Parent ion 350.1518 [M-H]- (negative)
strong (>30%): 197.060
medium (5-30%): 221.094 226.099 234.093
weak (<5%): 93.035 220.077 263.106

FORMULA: C20H21N3O3
FRAGMENTS: 226.099 C13H12N3O-
RDBE: 12
SMILES: c1(CCC)ccc(-c2cc(NC(=O)c3occ4c3CCOC4)[nH]n2)cc1
INSTRUMENT: Bruker timsTOF Pro 2
COLLISION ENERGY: 60 eV
CCS: 198.1
